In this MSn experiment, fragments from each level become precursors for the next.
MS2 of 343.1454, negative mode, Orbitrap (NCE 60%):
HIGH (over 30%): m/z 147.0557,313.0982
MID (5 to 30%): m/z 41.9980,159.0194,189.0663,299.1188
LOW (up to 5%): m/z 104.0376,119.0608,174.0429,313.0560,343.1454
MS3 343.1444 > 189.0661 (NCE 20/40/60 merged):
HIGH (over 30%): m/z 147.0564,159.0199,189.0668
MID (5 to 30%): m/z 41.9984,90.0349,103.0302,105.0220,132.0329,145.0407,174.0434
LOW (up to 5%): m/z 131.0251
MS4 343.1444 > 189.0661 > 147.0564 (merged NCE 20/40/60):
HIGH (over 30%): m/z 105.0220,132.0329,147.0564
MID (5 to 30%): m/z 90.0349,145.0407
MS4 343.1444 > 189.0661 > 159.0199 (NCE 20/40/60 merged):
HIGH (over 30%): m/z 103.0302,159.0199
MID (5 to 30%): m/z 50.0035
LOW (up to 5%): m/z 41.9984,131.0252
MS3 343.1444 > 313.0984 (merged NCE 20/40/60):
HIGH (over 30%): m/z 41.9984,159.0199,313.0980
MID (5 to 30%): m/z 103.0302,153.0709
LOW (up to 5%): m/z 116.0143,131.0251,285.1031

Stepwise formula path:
C22H19N2O2- -(C12H10)-> C10H9N2O2- -(C2H2O)-> C8H7N2O-
C22H19N2O2- -(C12H10)-> C10H9N2O2- -(C2H6)-> C8H3N2O2-
C22H19N2O2- -(C2H6)-> C20H13N2O2-
How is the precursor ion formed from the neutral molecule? [M-H]-. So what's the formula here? C22H20N2O2. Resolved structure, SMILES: c1cc(N(C)C(C)=O)ccc1NC(=O)c1ccc(-c2ccccc2)cc1.
